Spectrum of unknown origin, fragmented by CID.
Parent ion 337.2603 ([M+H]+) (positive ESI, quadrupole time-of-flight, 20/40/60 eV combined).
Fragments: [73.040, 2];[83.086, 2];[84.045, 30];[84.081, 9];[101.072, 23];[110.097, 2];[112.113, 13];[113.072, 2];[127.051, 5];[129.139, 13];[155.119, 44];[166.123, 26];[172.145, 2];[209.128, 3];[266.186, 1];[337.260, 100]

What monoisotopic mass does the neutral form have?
336.2525
Assign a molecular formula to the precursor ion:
C18H33N4O2+
State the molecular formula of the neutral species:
C18H32N4O2
rdbe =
5
Structural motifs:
lactam; tertiary amine; urea; pyrrolidine
Output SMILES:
O=C(NCCCN1CCCC1)NC1CC(=O)N(C2CCCCC2)C1
Name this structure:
1-(1-cyclohexyl-5-oxopyrrolidin-3-yl)-3-[3-(pyrrolidin-1-yl)propyl]urea
